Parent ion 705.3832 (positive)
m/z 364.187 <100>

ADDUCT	[2M+Na]+
FORMULA	C17H23N7O
PRECURSOR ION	C34H46N14NaO2+
FRAGMENTS	364.187 C17H23N7NaO+
INSTRUMENT	Bruker timsTOF Pro 2
COLLISION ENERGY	60 eV
CCS	250.7
